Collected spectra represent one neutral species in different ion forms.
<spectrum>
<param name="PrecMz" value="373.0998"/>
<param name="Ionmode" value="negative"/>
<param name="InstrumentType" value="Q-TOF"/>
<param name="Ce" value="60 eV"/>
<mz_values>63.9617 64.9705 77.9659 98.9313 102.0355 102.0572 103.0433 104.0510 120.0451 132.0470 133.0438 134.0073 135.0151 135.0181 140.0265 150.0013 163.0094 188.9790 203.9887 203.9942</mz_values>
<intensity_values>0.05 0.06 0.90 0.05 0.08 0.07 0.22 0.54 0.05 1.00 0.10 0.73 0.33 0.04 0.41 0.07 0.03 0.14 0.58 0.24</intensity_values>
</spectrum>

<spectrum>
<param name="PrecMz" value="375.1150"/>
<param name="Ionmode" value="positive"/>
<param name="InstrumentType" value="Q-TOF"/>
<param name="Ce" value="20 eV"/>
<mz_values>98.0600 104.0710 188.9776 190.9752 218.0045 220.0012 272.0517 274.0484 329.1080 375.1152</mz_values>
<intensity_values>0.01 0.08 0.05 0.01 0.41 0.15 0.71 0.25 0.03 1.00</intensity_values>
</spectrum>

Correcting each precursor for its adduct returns 374.1071 from 373.0998 as [M-H]-, 374.1077 from 375.1150 as [M+H]+.
Formula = C16H23ClN2O4S
Fragments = from the [M+H]+ precursor, 329.1080 C15H22ClN2O2S+; 272.0517 C12H15ClNO2S+; 218.0045 C8H9ClNO2S+; 188.9776 C7H6ClO2S+; 104.0710 C4H10NO2+
Smiles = CCN(CC(=O)O)C1CCN(S(=O)(=O)c2cccc(C)c2Cl)CC1
